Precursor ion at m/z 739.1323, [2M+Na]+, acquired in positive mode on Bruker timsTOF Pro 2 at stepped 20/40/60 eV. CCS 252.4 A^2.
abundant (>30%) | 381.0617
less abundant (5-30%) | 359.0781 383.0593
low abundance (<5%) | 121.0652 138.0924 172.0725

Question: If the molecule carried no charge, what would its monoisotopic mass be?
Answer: 358.0711
Question: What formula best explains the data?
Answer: C14H13F3N4O2S
Question: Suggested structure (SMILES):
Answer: CC(C)n1cc(C#N)c(NS(=O)(=O)c2ccccc2C(F)(F)F)n1
